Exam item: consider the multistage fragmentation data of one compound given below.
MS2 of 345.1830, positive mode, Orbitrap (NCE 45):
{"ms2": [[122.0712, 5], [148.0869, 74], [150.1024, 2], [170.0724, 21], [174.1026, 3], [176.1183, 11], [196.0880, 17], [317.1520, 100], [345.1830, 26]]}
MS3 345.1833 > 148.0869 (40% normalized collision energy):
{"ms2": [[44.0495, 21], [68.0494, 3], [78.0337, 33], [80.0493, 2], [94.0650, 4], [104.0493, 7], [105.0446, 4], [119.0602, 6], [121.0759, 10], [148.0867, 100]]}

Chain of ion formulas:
C17H22FN6O+ -(C9H12FN3O)-> C8H10N3+
ADDUCT: [M+H]+
FORMULA: C17H21FN6O
NAME: 2-[4-(6-cyclobutylpyrimidin-4-yl)piperazin-1-yl]-5-fluoro-6-methyl-3,4-dihydropyrimidin-4-one
SMILES: Cc1nc(N2CCN(c3cc(C4CCC4)ncn3)CC2)[nH]c(=O)c1F
